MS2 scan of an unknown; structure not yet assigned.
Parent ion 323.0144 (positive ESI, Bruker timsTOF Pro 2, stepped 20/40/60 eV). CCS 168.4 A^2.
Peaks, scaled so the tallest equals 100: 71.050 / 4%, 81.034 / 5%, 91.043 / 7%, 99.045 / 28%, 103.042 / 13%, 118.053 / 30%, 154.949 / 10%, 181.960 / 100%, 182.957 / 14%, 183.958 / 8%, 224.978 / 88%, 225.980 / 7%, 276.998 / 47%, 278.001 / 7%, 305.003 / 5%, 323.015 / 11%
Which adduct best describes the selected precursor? [M+H]+
What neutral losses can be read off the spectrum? H2O (water) to 305.003
What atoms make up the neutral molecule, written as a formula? C12H11BrN4O2
List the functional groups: carboxylic acid; benzene ring; aryl bromide
What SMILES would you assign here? O=C(O)C(C1CC1)n1nnc(-c2ccc(Br)cc2)n1
